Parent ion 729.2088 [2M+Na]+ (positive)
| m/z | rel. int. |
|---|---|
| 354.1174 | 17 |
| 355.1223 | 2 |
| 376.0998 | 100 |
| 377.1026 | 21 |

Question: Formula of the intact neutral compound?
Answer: C15H14F3N5O2
Question: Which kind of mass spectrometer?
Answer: Bruker timsTOF Pro 2
Question: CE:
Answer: 20/40/60 eV combined
Question: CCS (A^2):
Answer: 249.7
